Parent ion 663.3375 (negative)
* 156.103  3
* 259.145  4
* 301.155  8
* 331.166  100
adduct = [2M-H]-
formula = C18H24N2O4
fragments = 331.166 C18H23N2O4-; 301.155 C17H21N2O3-; 259.145 C15H19N2O2-
groups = carboxylic acid, amide, pyridine, piperidine
smiles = O=C(O)CCC1CCN(C(=O)C2CCOC2c2ccncc2)CC1
name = rac-3-{1-[(2R,3R)-2-(pyridin-4-yl)oxolane-3-carbonyl]piperidin-4-yl}propanoic acid
instrument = Bruker timsTOF Pro 2
collision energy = stepped 20/40/60 eV
ccs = 255.3
